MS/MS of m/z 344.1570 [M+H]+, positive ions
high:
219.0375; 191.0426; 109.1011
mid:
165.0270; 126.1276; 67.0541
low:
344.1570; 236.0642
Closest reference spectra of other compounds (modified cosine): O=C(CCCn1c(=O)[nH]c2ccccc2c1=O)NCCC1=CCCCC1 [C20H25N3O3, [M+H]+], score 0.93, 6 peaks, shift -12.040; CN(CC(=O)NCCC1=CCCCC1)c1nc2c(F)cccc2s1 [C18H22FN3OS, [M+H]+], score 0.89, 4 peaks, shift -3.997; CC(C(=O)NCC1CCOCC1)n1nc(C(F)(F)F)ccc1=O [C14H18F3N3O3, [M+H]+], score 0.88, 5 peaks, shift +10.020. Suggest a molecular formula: C16H20F3N3O2. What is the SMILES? CC(C(=O)NCCC1=CCCCC1)n1nc(C(F)(F)F)ccc1=O. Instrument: Orbitrap ID-X. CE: NCE 30%.
